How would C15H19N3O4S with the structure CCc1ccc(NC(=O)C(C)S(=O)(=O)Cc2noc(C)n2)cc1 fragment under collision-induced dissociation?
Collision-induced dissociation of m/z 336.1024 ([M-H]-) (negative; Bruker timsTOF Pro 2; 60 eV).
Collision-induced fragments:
strong (>30%): 120.081 130.053
medium (5-30%): 145.078 109.041 83.024
Collision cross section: 188.9
